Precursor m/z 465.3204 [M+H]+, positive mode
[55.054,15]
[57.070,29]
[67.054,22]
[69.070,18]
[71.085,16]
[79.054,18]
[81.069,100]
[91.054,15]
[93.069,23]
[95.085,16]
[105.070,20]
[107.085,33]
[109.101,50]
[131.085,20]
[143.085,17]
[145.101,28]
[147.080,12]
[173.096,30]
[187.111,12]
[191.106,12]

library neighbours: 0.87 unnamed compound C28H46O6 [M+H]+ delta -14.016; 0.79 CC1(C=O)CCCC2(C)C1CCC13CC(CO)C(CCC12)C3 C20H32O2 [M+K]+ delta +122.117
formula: C27H44O6
fragments: 173.096 C12H13O+, 109.101 C8H13+, 107.085 C8H11+, 81.069 C6H9+, 57.070 C4H9+
class: Steroids and steroid derivatives
groups: ketone; alcohol; steroid-type tetracycle
name: Ponasterone A
smiles: CC(C)CCC(O)C(C)(O)C1CCC2(O)C3=CC(=O)C4CC(O)C(O)CC4(C)C3CCC12C
reported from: Taxus cuspidata, Taxus brevifolia, Pteridium aquilinum, Taxus wallichiana, among others
instrument: Orbitrap ID-X
collision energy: 60% (normalized)
